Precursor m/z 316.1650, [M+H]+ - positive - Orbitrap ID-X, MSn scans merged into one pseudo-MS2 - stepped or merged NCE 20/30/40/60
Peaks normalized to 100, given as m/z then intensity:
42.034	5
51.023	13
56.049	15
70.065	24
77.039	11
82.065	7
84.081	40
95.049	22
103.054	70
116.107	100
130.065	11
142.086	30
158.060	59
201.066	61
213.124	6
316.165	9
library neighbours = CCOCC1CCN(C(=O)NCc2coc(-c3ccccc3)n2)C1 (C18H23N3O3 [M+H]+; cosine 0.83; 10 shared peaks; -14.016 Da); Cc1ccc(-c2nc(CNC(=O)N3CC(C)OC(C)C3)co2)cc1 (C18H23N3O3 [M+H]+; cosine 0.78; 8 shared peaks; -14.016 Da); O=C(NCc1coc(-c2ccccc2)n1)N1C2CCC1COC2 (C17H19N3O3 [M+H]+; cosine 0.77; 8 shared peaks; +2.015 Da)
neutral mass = 315.1583
candidate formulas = C11H22N7O2P (+1.5 ppm), C17H21N3O3 (-1.8 ppm), C12H21F4N3O2 (+2.3 ppm), C10H26FN5OS2 (+4.6 ppm); 17 CHNOPSFCl formulas within 5 ppm
formula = C17H21N3O3
smiles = C(NC(=O)N1CCCC(OC)C1)c1coc(-c2ccccc2)n1
